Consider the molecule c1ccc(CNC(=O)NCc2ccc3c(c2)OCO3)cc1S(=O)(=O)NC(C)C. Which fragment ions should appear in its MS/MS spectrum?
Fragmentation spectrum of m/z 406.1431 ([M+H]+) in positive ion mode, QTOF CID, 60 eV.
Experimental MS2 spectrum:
[77.039, 17] = C6H5+
[79.055, 8] = C6H7+
[89.039, 6] = C7H5+
[105.035, 9] = C7H5O+
[132.046, 4] = C8H6NO+
[135.045, 100] = C8H7O2+
[170.028, 5] = C7H8NO2S+
CCS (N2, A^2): 194.6
